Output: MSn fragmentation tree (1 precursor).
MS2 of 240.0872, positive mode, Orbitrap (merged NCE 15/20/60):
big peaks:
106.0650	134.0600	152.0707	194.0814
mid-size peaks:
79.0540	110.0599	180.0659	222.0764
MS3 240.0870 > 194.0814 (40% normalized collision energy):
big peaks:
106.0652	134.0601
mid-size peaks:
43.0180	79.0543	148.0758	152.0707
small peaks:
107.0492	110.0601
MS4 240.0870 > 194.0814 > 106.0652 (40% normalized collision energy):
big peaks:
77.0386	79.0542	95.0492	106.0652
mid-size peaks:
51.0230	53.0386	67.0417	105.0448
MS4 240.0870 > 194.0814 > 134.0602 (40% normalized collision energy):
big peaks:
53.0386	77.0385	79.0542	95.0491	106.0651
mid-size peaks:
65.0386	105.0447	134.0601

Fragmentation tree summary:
C11H14NO5+ -(CH2O2)-> C10H12NO3+ -(C3H4O3)-> C7H8N+
C11H14NO5+ -(CH2O2)-> C10H12NO3+ -(C2H4O2)-> C8H8NO+
adduct: [M+H]+
formula: C11H13NO5
class: Organic oxygen compounds > Organooxygen compounds > Carbonyl compounds
smiles: CC(=O)c1[nH]cc(CCC(=O)O)c1CC(=O)O
